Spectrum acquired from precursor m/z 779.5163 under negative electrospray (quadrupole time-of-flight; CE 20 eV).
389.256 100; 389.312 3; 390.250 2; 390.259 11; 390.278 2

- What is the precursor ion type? [2M-H]-
- What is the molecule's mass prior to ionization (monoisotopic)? 390.2631
- Neutral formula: C21H34N4O3
